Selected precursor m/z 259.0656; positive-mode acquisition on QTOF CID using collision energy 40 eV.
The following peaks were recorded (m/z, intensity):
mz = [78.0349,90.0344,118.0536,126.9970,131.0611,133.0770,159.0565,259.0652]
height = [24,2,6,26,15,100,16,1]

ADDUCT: [M+H]+
NEUTRAL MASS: 258.0575
FORMULA: C12H10N4OS
SMILES: Cc1nc2ccccn2c1C(=O)Nc1nccs1
